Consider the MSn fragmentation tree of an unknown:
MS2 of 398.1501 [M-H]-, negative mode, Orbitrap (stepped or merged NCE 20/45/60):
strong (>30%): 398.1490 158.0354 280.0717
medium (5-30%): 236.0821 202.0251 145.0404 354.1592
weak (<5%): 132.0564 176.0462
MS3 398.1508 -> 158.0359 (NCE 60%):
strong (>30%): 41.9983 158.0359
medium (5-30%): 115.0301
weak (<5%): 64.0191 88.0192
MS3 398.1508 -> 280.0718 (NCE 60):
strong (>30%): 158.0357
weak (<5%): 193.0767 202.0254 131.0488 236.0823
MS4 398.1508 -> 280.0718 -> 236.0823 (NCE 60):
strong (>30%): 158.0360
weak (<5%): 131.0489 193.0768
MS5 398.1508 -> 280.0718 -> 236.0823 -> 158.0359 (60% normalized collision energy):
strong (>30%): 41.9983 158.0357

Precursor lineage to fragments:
C24H20N3O3- -(C16H16O2)-> C8H4N3O-
C24H20N3O3- -(C9H10)-> C15H10N3O3- -(CO2)-> C14H10N3O- -(C6H6)-> C8H4N3O-
Elemental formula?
C24H21N3O3
State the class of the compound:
Organoheterocyclic compounds / Benzimidazoles
What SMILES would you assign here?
O=C(O)c1ccc2c(c1)nc(NC(=O)c1ccccc1)n2CCCc1ccccc1
